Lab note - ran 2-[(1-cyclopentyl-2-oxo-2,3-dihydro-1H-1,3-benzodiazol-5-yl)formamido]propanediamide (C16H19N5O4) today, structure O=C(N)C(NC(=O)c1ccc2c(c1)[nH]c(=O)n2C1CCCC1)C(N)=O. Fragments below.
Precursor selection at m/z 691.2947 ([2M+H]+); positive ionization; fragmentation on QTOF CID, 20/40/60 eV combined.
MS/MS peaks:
mz_values = np.array([229.098,161.034,285.134,174.065,162.042])
intensity_values = np.array([1.00,0.14,0.09,0.02,0.02])
Ion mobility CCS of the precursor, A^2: 267.6
